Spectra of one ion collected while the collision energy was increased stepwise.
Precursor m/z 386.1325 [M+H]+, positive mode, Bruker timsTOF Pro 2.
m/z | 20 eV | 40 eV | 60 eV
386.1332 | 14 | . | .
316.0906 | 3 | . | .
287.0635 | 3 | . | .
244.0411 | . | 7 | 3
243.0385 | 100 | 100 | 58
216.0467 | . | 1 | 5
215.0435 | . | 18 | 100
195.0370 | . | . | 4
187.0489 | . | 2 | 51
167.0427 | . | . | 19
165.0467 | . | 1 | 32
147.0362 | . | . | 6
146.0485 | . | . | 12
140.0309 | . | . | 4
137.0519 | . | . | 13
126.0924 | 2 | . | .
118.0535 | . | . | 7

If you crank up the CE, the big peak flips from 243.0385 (C10H6F3N2O2+) to 215.0435 (C9H6F3N2O+).
{"fragments": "243.0385 C10H6F3N2O2+; 215.0435 C9H6F3N2O+; 187.0489 C8H6F3N2+", "formula": "C17H18F3N3O4", "smiles": "O=C(c1ccc2c(c1)[nH]c(=O)n2CC(F)(F)F)N1CCOC(C2(O)CC2)C1"}
